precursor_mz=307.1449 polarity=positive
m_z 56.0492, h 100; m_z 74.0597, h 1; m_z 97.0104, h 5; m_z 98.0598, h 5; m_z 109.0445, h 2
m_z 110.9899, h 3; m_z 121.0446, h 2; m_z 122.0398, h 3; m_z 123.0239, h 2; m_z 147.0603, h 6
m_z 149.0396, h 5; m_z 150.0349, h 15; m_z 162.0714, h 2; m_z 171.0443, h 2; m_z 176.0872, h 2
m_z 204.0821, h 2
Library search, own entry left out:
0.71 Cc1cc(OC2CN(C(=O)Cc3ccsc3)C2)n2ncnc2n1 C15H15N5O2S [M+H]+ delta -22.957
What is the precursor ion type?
[M+H]+
How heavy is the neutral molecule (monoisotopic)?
306.1380
From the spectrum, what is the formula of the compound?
C16H19FN2O3
Give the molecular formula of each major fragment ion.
150.0349 C8H5FNO+; 147.0603 C10H8F+; 122.0398 C7H5FN+; 98.0598 C5H8NO+
SMILES:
CC1=C(C(=O)OC(C)C)C(c2ccccc2F)NC(=O)N1C
Instrument:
Orbitrap ID-X
Collision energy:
60% (normalized)
